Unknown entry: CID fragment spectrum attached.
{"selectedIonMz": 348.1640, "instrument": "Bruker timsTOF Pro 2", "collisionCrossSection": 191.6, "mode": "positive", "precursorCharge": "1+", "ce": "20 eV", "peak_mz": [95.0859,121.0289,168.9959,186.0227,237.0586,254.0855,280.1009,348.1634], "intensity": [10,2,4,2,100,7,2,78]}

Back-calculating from [M+H]+, 348.1640 - 1.0073 yields a neutral mass of 347.1567 Da.
Formula: C19H25NO3S, +3.5 ppm, RDBE 8 (one of 48 candidates at 10 ppm).
Main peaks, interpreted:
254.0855 C12H16NO3S+, loss of C7H10
237.0586 C12H13O3S+, loss of C7H13N
168.9959 C7H5O3S+, loss of C12H21N
95.0859 C7H11+, loss of C12H15NO3S
The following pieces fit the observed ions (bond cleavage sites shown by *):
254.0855 *NC(=O)c1ccc(S(=O)(=O)C2CCCC2)cc1
237.0586 *C(=O)c1ccc(S(=O)(=O)C2CCCC2)cc1
168.9959 *C(=O)c1ccc(S(*)(=O)=O)cc1
95.0859 *CC1(C2CC2)CC1
These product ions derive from O=C(NCC1(C2CC2)CC1)c1ccc(S(=O)(=O)C2CCCC2)cc1, molecular formula C19H25NO3S.
